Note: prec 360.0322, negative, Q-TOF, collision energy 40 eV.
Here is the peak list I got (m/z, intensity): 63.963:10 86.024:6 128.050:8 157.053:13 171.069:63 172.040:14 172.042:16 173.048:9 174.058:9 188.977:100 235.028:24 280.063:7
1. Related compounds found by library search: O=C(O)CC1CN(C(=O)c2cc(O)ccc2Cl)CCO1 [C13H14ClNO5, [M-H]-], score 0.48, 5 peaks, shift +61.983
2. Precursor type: [M-H]-
3. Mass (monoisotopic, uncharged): 361.0387
4. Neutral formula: C14H16ClNO6S
5. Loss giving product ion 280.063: CHClO2
6. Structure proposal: CS(=O)(=O)c1ccc(Cl)c(C(=O)N2CCOC(CC(=O)O)C2)c1
